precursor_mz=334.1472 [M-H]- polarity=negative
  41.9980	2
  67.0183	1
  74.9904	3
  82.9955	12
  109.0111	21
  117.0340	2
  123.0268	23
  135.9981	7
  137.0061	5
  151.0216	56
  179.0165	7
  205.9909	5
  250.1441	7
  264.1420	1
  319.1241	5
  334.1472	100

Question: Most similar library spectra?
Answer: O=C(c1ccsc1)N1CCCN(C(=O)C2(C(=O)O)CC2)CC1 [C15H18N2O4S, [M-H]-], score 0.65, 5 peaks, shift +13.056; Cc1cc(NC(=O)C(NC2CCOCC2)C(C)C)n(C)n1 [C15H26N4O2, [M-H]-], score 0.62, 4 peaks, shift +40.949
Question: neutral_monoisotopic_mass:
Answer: 335.1555
Question: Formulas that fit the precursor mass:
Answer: C8H23F2N7O3S (-1.9 ppm), C18H25NO3S (-3.1 ppm), C8H21ClF3N9 (-4.7 ppm); 22 CHNOPSFCl formulas within 5 ppm
Question: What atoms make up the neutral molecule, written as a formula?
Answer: C18H25NO3S
Question: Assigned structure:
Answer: CCCCC(CC)CN1C(=O)C(O)=C(C(C)=O)C1c1cccs1
Question: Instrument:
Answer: Orbitrap ID-X
Question: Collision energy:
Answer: merged NCE 20/45/60
